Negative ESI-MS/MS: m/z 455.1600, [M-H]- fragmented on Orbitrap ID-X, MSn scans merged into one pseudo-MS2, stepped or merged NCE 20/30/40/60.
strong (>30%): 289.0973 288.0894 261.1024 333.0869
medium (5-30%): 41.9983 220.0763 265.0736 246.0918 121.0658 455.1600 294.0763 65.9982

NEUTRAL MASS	456.1685
FORMULA	C27H24N2O5
RDBE	17
GROUPS	carboxylic acid, carbamate, benzene ring
SMILES	Cc1noc(-c2ccc(-c3ccc(CC(=O)O)cc3)cc2)c1NC(=O)OC(C)c1ccccc1
